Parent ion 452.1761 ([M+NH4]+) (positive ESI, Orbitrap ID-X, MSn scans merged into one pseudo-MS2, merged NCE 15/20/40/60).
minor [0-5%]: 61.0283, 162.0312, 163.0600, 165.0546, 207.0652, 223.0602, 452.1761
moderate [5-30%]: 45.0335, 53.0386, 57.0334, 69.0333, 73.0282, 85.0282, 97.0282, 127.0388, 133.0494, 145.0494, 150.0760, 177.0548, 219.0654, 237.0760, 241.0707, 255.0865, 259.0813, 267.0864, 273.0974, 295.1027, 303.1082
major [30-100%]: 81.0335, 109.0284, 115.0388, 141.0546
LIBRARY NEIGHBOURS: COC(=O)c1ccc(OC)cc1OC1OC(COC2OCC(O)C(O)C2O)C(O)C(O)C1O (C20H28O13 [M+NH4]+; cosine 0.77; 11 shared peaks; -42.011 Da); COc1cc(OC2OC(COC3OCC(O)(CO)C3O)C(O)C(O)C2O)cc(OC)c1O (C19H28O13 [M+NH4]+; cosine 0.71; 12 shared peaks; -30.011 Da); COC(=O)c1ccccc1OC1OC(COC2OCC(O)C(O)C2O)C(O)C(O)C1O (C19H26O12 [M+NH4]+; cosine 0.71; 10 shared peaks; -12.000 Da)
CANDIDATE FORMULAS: C20H23FN4O4S (-0.3 ppm), C18H26O12 (-0.3 ppm), C14H31ClN4O5S2 (-0.4 ppm), C11H24ClFN8O7 (-4.1 ppm), C11H22F3N8O5P (+4.6 ppm); 113 CHNOPSFCl formulas within 5 ppm
FORMULA: C18H26O12
PRECURSOR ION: C18H30NO12+
CLASS: Organooxygen compounds / Carbohydrates and carbohydrate conjugates
NAME: 2-(4-Hydroxy-3-methoxyphenoxy)-6-[(3,4,5-trihydroxyoxan-2-yl)oxymethyl]oxane-3,4,5-triol
SMILES: COc1cc(OC2OC(COC3OCC(O)C(O)C3O)C(O)C(O)C2O)ccc1O
REPORTED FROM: Atractylodes lancea, Atractylodes japonica
